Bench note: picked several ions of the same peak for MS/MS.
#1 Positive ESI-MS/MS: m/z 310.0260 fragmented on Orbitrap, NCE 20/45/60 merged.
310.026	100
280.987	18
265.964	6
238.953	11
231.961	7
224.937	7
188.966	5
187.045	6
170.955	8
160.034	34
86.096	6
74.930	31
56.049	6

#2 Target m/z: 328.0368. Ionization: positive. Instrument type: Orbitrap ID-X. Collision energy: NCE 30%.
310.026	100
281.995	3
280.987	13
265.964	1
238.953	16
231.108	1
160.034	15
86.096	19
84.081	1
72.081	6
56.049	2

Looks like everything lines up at 327.0293 from 310.0260 as [M+H-H2O]+, 327.0295 from 328.0368 as [M+H]+ neutral.
1. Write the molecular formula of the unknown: C14H18BrNOS
2. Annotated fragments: from the [M+H-H2O]+ precursor, 280.987 C12H12BrNS+; 238.953 C10H8BrS+; 224.937 C9H6BrS+; 160.034 C10H8S+; 86.096 C5H12N+
3. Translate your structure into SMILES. CCN(CC)CC(O)c1cc2cc(Br)ccc2s1
